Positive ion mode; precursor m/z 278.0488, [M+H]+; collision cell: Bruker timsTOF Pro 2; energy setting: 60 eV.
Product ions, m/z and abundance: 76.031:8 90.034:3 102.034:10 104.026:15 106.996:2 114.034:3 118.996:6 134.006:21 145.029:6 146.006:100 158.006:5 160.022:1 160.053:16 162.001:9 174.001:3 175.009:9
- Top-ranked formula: C13H11NO4S
- Structure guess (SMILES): COC(=O)c1nc(-c2ccc3c(c2)OCCO3)cs1
